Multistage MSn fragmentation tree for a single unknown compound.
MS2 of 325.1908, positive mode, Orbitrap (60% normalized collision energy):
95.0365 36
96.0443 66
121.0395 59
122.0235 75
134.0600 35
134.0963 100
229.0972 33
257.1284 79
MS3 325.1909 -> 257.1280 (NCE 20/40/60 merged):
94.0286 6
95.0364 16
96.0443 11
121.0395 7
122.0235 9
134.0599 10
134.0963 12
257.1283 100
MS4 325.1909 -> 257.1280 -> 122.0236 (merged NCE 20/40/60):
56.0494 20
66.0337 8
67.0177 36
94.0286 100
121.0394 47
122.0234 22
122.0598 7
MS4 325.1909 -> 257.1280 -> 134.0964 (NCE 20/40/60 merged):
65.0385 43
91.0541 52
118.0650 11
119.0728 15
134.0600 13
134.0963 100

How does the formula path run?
C20H25N2O2+ -(C5H8)-> C15H17N2O2+ -(C9H13N)-> C6H4NO2+
C20H25N2O2+ -(C5H8)-> C15H17N2O2+ -(C6H5NO2)-> C9H12N+
adduct: [M+H]+
formula: C20H24N2O2
smiles: CCN(C(=O)c1ccnc(OC2CCCC2)c1)c1ccccc1C
